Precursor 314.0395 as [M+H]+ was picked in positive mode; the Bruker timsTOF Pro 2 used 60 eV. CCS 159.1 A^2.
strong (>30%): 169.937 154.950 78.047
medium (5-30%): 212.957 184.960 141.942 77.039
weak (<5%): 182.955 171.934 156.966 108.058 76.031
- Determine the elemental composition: C13H16BrNO3
- Anyone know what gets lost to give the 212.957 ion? C5H11NO
- Common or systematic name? 2-bromo-5-methoxy-N-[(2R,3R)-2-methyloxolan-3-yl]benzamide
- Annotated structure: COc1ccc(Br)c(C(=O)NC2CCOC2C)c1
